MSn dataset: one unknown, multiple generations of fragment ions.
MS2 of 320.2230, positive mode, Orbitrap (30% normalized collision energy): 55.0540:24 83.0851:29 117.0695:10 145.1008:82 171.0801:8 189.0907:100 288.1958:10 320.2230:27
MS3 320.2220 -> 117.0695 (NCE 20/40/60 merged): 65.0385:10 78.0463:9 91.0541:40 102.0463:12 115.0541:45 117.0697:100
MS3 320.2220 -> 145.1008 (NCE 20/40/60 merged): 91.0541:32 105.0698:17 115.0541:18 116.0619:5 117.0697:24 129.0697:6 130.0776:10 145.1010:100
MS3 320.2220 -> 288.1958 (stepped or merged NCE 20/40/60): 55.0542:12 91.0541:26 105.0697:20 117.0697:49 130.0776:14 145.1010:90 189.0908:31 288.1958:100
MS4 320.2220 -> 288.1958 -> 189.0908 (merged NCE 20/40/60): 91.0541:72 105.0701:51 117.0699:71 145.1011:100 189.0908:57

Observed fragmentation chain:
C19H30NO3+ -(C10H21NO3)-> C9H9+
C19H30NO3+ -(C8H17NO3)-> C11H13+
C19H30NO3+ -(CH4O)-> C18H26NO2+ -(C6H13N)-> C12H13O2+
{"adduct": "[M+H]+", "formula": "C19H29NO3", "smiles": "COCC(CC(C)C)NCC1CCCc2ccc(C(=O)O)cc21"}
